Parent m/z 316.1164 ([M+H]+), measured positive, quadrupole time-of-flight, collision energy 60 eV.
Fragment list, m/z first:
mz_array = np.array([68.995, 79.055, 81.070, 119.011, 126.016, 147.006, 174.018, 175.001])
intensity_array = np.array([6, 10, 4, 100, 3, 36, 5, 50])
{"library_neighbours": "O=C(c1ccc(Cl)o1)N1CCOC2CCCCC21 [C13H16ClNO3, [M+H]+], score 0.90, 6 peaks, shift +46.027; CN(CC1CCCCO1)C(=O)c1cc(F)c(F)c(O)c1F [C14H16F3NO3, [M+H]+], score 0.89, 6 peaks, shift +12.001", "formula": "C15H16F3NO3", "smiles": "O=C(c1cc(F)c(F)c(O)c1F)N1CCOCC12CCCC2"}
